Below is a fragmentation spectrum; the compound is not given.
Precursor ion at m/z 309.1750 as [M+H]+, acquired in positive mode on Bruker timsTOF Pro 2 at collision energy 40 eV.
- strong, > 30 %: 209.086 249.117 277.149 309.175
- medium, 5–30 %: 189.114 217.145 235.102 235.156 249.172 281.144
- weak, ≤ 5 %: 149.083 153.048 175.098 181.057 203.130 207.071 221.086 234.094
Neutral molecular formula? C15H24N4OS. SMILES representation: COC1CN(c2cc(N3CCSCC3)ncn2)CCC1C.
